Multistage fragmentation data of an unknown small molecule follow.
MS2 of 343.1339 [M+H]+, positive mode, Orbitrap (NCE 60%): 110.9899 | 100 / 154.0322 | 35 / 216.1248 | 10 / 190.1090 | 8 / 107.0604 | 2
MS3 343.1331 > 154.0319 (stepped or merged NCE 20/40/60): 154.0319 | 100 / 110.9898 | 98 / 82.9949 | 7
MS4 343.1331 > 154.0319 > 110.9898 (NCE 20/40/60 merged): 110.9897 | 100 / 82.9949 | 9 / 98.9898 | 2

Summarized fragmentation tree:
C16H19N6OS+ -(C9H11N5)-> C7H8NOS+ -(C2H5N)-> C5H3OS+
Formula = C16H18N6OS
Smiles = Cc1cc(C)n(-c2ccc(NCCNC(=O)c3cccs3)nn2)n1
